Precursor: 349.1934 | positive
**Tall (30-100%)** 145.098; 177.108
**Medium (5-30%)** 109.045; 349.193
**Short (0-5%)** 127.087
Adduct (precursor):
[M+H]+
Predicted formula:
C19H25FN2O3
Identify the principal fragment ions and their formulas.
177.108 C12H14F+; 145.098 C6H13N2O2+; 109.045 C7H6F+
From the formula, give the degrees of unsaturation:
8
Propose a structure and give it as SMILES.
C1CC(O)(C(N)=O)CCN1C(=O)C1(c2ccc(F)cc2)CCCCC1
Instrument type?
Bruker timsTOF Pro 2
Which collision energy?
20 eV
CCS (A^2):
177.2
